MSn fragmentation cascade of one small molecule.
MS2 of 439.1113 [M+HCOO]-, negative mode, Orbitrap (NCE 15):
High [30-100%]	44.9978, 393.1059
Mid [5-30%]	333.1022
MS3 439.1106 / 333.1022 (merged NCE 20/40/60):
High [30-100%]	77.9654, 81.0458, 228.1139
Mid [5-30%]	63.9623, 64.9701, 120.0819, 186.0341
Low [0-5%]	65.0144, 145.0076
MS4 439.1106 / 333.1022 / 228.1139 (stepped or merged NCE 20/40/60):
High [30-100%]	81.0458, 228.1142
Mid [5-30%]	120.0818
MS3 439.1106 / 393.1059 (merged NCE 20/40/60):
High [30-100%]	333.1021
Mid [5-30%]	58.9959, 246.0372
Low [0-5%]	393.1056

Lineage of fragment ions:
C18H23N4O5S2-, minus C3H6O2S gives C15H17N4O3S-, minus C2H3NO2S gives C13H14N3O-
C18H23N4O5S2-, minus CH2O2 gives C17H21N4O3S2-
formula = C17H22N4O3S2
smiles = Cc1cc(C)cc(NC(=O)c2cn(C)nc2S(=O)(=O)N2CCSCC2)c1
name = N-(3,5-DIMETHYLPHENYL)-1-METHYL-3-(THIOMORPHOLINE-4-SULFONYL)-1H-PYRAZOLE-4-CARBOXAMIDE
